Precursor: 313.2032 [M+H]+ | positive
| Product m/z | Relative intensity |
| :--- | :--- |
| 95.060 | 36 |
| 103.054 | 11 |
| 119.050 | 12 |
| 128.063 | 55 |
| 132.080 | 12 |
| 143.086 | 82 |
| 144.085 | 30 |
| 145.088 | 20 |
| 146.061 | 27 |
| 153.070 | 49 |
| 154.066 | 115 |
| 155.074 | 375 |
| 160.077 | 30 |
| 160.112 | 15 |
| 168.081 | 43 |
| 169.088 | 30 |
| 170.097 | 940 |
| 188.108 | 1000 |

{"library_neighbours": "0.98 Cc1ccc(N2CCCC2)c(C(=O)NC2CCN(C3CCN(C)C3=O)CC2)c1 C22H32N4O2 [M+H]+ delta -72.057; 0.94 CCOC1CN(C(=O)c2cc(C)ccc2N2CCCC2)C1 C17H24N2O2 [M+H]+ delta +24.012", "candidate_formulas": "C18H24N4O (+2.9 ppm), C8H22F2N10O (+4.2 ppm), C18H32S2 (+4.4 ppm), C14H30ClFN2O2 (-6.6 ppm); 19 CHNOPSFCl formulas within 10 ppm", "formula": "C18H24N4O", "precursor_ion": "C18H25N4O+", "fragments": "188.108 C12H14NO+; 170.097 C12H12N+; 155.074 C11H9N+", "groups": "amide; aniline nitrogen; benzene ring; pyrrolidine; imidazole", "smiles": "Cc1ccc(N2CCCC2)c(C(=O)N(C)Cc2nccn2C)c1", "instrument": "Bruker timsTOF Pro 2", "collision_energy": "40 eV", "ccs": "169.7"}
